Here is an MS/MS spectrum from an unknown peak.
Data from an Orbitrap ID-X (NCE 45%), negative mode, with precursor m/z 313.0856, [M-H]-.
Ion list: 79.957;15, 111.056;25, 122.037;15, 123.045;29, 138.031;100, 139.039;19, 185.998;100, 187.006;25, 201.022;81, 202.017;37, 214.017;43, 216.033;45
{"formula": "C13H18N2O5S", "smiles": "COc1ccc(S(=O)(=O)NCC(=O)NC2CC2)cc1OC"}
